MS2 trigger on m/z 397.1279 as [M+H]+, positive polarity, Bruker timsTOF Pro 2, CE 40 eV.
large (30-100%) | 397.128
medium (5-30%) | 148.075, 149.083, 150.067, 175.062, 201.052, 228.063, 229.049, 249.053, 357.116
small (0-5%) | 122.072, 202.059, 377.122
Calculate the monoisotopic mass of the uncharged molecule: 396.1198
Ion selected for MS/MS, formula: C21H16F3N4O+
Top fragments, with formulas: 357.116 C21H14FN4O+; 249.053 C14H8F3O+; 175.062 C8H7N4O+
Identify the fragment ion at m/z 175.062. C8H7N4O+
Q: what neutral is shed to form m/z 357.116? F2H2
Top-ranked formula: C21H15F3N4O
Total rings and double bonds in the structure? 15
Does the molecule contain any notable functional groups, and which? amide; benzene ring; pyridine; trifluoromethyl
What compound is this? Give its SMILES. Cc1nc2ccc(NC(=O)c3ccccc3-c3ccc(C(F)(F)F)cc3)cn2n1
Common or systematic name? N-{2-methyl-[1,2,4]triazolo[1,5-a]pyridin-6-yl}-4'-(trifluoromethyl)-[1,1'-biphenyl]-2-carboxamide
